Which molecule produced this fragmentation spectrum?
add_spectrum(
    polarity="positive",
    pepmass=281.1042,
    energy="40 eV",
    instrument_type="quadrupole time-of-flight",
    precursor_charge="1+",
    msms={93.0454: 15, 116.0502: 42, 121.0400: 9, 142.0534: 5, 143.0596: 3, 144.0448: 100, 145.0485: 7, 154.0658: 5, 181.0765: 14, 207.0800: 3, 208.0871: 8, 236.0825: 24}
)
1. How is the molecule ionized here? [M+H]+
2. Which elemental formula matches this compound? C15H12N4O2
3. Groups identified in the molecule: amide; benzene ring; pyridine; indole
4. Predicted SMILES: NC(=O)c1ccc(NC(=O)c2cccc3cc[nH]c23)cn1
